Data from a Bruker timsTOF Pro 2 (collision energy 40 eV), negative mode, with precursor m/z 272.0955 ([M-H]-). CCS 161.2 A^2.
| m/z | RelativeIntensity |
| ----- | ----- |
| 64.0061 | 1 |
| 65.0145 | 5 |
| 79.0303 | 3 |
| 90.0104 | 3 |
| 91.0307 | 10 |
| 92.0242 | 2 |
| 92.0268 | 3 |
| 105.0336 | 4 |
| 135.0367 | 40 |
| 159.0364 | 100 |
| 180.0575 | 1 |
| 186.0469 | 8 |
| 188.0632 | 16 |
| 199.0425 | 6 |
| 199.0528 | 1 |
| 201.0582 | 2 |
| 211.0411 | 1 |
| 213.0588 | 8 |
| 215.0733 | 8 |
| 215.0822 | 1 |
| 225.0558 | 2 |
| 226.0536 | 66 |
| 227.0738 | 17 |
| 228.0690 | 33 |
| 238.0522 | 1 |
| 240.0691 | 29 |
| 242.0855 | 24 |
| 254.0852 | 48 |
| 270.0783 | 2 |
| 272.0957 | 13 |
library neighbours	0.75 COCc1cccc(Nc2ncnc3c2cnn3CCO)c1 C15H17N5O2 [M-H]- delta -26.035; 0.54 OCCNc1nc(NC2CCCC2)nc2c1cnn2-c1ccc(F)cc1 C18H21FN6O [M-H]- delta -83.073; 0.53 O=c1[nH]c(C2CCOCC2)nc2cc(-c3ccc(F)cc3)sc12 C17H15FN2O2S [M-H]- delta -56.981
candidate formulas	C13H12FN5O (+0.7 ppm), C10H21F2NOS2 (-1.8 ppm), C9H20FNO5S (-6.8 ppm), C8H15N7O2S (+7.3 ppm), C7H14F3N5O3 (-7.7 ppm); 24 CHNOPSFCl formulas within 10 ppm
formula	C13H12FN5O
groups	alcohol; aniline nitrogen; benzene ring; pyrazole; pyrimidine; aryl fluoride
smiles	OCCn1ncc2c(Nc3ccc(F)cc3)ncnc21
name	2-{4-[(4-fluorophenyl)amino]-1H-pyrazolo[3,4-d]pyrimidin-1-yl}ethan-1-ol
